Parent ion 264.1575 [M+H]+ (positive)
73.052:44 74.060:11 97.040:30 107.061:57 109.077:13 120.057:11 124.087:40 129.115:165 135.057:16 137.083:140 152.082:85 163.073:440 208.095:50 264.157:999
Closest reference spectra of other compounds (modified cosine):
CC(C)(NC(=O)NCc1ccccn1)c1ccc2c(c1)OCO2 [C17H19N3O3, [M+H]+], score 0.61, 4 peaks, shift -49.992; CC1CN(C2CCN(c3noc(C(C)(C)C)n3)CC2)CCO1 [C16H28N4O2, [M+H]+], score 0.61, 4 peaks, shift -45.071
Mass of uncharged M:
263.1495
What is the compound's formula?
C11H17N7O
MS2 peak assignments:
208.095 C7H10N7O+, 163.073 C6H7N6+, 107.061 C6H7N2+
Which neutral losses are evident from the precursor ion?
C4H8 (butene) to 208.095
Enter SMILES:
CC(Nc1ccc2nnnn2n1)C(=O)NC(C)(C)C
Instrument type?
Bruker timsTOF Pro 2
CE:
20 eV
CCS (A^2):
169.8
